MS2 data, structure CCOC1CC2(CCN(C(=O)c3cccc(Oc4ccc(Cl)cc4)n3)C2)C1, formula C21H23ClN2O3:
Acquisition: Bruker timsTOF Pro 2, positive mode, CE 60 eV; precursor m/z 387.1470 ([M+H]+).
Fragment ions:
> 30 %: 111.0000	204.0214
5–30 %: 77.0392	140.0499	141.0576	149.0156	169.0524	176.0265
CCS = 199.2
